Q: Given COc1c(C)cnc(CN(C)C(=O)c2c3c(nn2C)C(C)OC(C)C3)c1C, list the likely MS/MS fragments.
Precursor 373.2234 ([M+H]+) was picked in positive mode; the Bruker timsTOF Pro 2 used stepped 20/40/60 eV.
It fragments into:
{(77.039,3%); (80.050,3%); (93.071,4%); (120.082,13%); (149.072,56%); (150.092,18%); (175.087,3%); (181.135,4%); (193.098,15%); (207.114,13%); (329.198,2%); (355.213,7%); (373.225,100%)}
CCS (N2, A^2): 197.7
